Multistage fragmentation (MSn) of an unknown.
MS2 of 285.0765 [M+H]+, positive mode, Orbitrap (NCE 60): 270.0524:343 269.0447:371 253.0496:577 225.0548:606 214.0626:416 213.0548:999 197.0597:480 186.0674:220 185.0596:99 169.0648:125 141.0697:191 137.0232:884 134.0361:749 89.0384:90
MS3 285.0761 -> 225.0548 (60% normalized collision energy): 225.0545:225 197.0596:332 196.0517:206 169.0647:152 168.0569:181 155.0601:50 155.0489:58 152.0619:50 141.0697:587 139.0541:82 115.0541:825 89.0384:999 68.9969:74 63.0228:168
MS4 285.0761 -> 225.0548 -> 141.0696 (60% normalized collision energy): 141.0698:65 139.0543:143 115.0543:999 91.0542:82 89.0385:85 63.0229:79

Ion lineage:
C16H13O5+ -(C2H4O2)-> C14H9O3+
{"formula": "C16H12O5", "np_class": "Shikimates and Phenylpropanoids; Isoflavonoids", "smiles": "c1(=O)c(-c2ccc(O)c(OC)c2)coc2cc(O)ccc12", "name": "3'-Methoxydaidzein"}
